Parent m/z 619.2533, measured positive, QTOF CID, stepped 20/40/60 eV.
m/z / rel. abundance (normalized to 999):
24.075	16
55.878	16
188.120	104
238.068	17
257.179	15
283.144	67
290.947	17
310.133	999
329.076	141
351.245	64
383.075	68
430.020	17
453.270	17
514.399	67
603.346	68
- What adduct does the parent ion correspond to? [2M+H]+
- From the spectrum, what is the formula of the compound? C16H15N5O2
- Give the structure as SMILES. O=C(Nc1ccccc1OCC1CC1)c1nc2ncccn2n1
- Record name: N-[2-(cyclopropylmethoxy)phenyl]-[1,2,4]triazolo[1,5-a]pyrimidine-2-carboxamide
